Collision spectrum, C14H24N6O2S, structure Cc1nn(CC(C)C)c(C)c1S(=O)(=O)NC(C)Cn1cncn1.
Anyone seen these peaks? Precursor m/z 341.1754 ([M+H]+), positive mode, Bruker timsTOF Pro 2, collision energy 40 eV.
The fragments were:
215.0856   999 (C9H15N2O2S+), 159.0230   727, 151.1235   157 (C9H15N2+), 217.0839   77, 98.0965   71, 167.1185   66, 161.0204   53, 111.0557   47, 95.0604   44 (C5H7N2+), 109.0760   33 (C6H9N2+), 70.0399   28 (C2H4N3+), 97.0764   26 (C5H9N2+), 153.1394   23 (C9H17N2+)
CCS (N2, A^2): 182.2
